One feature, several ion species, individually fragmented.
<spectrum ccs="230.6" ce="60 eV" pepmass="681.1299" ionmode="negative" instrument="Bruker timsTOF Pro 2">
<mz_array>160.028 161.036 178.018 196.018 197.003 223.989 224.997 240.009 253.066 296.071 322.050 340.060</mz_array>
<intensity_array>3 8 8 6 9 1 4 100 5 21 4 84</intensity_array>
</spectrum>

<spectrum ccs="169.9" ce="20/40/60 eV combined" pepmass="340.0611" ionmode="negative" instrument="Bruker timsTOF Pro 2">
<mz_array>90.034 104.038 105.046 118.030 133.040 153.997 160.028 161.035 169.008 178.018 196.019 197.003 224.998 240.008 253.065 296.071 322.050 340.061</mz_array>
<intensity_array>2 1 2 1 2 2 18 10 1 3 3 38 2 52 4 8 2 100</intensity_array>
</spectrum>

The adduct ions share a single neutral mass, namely 341.0686 from 681.1299 as [2M-H]-, 341.0684 from 340.0611 as [M-H]-.
Question: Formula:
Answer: C13H15N3O6S
Question: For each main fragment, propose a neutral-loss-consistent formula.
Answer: from the [M-H]- precursor, 296.071 C12H14N3O4S-, 240.008 C8H6N3O4S-, 197.003 C7H5N2O3S-, 178.018 C5H8NO4S-, 161.035 C8H5N2O2-
Question: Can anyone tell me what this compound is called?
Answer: 4-(2,4-dioxo-1,2,3,4-tetrahydroquinazoline-6-sulfonamido)-3-methylbutanoic acid
Question: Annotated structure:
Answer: CC(CNS(=O)(=O)c1ccc2[nH]c(=O)[nH]c(=O)c2c1)CC(=O)O
